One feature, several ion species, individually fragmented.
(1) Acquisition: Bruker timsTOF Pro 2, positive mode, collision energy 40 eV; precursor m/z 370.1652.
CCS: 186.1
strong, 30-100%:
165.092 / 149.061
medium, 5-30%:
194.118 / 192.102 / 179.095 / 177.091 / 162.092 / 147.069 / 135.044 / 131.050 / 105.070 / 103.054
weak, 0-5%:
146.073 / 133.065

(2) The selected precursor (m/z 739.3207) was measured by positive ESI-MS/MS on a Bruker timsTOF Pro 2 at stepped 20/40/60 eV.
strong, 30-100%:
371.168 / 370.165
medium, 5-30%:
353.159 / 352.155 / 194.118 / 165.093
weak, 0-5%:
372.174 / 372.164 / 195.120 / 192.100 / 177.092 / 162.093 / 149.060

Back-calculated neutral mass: 369.1579 from 370.1652 as [M+H]+, 369.1567 from 739.3207 as [2M+H]+.
Formula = C21H23NO5
Fragments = from the [M+H]+ precursor, 194.118 C11H16NO2+; 165.092 C10H13O2+; 149.061 C9H9O2+; 131.050 C9H7O+; 105.070 C8H9+
Smiles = COc1cc2c(cc1OC)CN(C(=O)CCc1ccc(C(=O)O)cc1)CC2
